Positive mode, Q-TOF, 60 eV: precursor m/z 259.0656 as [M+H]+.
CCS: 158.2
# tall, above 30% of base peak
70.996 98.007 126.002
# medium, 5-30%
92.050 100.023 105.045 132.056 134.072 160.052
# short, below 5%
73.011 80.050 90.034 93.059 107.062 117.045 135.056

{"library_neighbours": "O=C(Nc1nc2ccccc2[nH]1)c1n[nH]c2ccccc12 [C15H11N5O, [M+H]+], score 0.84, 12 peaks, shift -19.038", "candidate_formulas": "C12H10N4OS (+3.1 ppm), C8H15FO6S (+3.8 ppm), C10H12FN2O3P (+5.3 ppm); 33 CHNOPSFCl formulas within 10 ppm", "formula": "C12H10N4OS", "fragments": "160.052 C8H6N3O+; 126.002 C5H4NOS+; 98.007 C4H4NS+", "smiles": "Cc1ncsc1C(=O)Nc1nc2ccccc2[nH]1"}
